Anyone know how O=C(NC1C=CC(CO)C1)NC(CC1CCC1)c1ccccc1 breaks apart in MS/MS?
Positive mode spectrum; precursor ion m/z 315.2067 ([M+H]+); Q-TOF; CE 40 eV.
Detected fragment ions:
mz: [77.0399,79.0556,81.0712,91.0555,117.0710,159.1171]
RelativeIntensity: [0.10,0.20,0.08,1.00,0.17,0.02]
